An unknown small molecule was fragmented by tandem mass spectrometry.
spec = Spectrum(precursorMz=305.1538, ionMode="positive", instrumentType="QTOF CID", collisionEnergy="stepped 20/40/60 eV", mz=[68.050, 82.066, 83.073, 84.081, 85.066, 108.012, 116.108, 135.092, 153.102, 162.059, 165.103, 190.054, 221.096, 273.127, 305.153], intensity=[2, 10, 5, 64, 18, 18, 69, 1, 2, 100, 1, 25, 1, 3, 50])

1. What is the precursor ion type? [M+H]+
2. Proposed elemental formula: C13H24N2O4S
3. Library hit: 1-methanesulfonyl-N-methyl-N-[(1s,3s)-3-methoxycyclobutyl]piperidine-4-carboxamide
4. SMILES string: COC1CC(N(C)C(=O)C2CCN(S(C)(=O)=O)CC2)C1
